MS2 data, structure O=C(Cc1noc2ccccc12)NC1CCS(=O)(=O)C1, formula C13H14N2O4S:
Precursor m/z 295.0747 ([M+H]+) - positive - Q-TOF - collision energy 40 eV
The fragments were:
- High (> 30 %): 132.045
- Mid (5–30 %): 77.039, 102.034, 104.050, 105.034, 133.029, 136.043, 159.056, 160.040
- Low (≤ 5 %): 119.016, 174.055, 201.067
CCS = 166.0
